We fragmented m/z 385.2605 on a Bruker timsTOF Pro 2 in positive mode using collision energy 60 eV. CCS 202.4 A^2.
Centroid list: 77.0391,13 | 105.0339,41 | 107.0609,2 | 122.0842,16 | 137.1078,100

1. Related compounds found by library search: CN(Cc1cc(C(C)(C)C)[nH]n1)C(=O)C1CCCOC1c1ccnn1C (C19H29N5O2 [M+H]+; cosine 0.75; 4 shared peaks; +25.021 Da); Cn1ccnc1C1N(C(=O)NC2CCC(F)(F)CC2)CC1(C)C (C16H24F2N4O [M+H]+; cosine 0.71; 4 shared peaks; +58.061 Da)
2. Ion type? [M+H]+
3. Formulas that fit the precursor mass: C15H32N10S (0.0 ppm), C22H32N4O2 (+1.8 ppm), C18H37FO7 (+2.3 ppm); 38 CHNOPSFCl formulas within 10 ppm
4. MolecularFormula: C22H32N4O2
5. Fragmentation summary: 137.1078 C8H13N2+; 122.0842 C7H10N2+; 105.0339 C7H5O+
6. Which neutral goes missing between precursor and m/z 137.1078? C14H20N2O2
7. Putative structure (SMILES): CCC(C)C(NC(=O)c1ccccc1)C(=O)N(C)Cc1cc(C(C)(C)C)[nH]n1
